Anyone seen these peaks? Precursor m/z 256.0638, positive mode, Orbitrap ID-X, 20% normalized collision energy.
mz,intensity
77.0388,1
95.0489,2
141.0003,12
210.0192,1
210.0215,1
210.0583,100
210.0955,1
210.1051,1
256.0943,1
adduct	[M+H]+
formula	C11H13NO4S
name	(2R)-1-(benzenesulfonyl)pyrrolidine-2-carboxylic acid
smiles	O=C(O)C1CCCN1S(=O)(=O)c1ccccc1
